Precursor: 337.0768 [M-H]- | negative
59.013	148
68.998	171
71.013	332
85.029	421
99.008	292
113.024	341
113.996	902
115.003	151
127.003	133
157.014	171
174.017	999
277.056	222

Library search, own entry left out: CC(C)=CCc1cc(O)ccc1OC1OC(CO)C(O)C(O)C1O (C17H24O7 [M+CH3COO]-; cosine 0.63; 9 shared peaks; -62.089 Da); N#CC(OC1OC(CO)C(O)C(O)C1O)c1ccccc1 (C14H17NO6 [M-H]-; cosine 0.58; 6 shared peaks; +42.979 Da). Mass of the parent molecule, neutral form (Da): 338.0849. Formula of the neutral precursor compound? C12H18O11. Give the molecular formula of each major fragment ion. 174.017 C6H6O6-; 113.996 C4H2O4-; 85.029 C4H5O2-. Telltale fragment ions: 113.024 = hexuronic-acid or hexose ring fragment, 59.013 = acetate or sugar cross-ring ion. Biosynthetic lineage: Carbohydrates / Saccharides. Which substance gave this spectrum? ascorbyl glucoside. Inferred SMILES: O=C1OC(C(O)CO)C(O)=C1OC1OC(CO)C(O)C(O)C1O. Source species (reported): Lycium barbarum. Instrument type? Orbitrap ID-X. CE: NCE 45%.
